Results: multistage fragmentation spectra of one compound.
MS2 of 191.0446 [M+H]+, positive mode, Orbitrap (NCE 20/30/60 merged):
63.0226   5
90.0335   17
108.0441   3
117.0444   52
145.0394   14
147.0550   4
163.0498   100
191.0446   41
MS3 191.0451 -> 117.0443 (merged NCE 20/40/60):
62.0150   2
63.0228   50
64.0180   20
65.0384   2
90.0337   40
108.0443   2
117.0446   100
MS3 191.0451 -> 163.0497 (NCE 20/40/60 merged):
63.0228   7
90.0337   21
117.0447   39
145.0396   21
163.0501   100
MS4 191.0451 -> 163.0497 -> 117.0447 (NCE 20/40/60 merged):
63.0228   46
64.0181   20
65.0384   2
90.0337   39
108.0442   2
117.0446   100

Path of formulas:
C9H7N2O3+ -(C2H2O3)-> C7H5N2+
C9H7N2O3+ -(CO)-> C8H7N2O2+ -(CH2O2)-> C7H5N2+
MolecularFormula:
C9H6N2O3
Name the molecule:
5-oxo-5,6-dihydro-1,6-naphthyridine-2-carboxylic acid
Structure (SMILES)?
O=C(O)c1ccc2c(=O)[nH]ccc2n1
